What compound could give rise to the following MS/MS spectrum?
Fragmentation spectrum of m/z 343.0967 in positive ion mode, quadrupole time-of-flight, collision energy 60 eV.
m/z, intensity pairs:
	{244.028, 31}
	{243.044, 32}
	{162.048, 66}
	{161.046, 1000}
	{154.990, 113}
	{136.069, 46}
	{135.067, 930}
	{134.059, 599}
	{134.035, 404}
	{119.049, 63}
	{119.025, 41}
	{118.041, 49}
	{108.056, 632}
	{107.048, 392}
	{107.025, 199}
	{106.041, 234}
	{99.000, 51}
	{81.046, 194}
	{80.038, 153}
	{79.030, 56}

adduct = [M+H]+
formula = C17H15ClN4O2
smiles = c1nnc2ccc(NC(=O)c3c(Cl)cccc3OCC3CC3)cn12
